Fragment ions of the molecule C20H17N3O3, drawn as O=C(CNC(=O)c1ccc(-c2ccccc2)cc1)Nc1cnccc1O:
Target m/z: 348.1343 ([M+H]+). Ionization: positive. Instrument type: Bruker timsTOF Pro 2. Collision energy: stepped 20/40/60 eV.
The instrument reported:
{"Mz": [111.0558,151.0531,152.0624,153.0699,181.0653,330.1244], "rel": [1.000,0.044,0.182,0.229,0.413,0.056], "ion": ["C5H7N2O+","C12H7+","C12H8+","C12H9+","C13H9O+","C20H16N3O2+"]}
Collision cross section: 193.1
